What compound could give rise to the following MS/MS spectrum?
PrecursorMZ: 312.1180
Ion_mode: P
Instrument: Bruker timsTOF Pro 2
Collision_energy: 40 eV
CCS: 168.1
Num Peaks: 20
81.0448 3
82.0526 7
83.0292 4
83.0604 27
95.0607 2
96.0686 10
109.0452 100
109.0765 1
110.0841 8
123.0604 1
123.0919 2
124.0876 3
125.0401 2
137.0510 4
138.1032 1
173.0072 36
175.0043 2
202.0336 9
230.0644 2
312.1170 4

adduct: [M+H]+
formula: C14H18FN3O2S
smiles: Cc1ccc(F)cc1S(=O)(=O)NCCCn1ccnc1C
